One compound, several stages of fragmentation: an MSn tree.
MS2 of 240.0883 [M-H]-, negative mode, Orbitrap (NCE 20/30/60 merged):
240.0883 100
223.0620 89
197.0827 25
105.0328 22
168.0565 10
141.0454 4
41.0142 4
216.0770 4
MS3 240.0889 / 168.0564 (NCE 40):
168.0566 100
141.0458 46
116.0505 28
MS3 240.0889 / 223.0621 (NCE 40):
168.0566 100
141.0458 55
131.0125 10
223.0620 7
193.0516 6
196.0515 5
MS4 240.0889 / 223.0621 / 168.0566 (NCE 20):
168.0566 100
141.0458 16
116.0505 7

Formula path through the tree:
C12H10N5O-, minus H3N gives C12H7N4O-, minus C2HNO gives C10H6N3-
What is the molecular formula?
C12H11N5O
Structure, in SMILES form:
Nc1nc(=O)c2[nH]cc(Cc3cccnc3)c2[nH]1
